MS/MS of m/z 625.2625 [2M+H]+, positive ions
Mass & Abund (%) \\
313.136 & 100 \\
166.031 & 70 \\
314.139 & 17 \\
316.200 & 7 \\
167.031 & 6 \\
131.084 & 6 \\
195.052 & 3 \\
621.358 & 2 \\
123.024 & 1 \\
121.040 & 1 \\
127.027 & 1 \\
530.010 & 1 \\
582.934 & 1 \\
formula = C18H17FN2O2
fragments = 131.084 C10H11+
smiles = NC(=O)c1ccc(F)c(C(=O)N2CCC(c3ccccc3)C2)c1
name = 4-fluoro-3-(3-phenylpyrrolidine-1-carbonyl)benzamide
instrument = Bruker timsTOF Pro 2
collision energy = 60 eV
ccs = 243.7
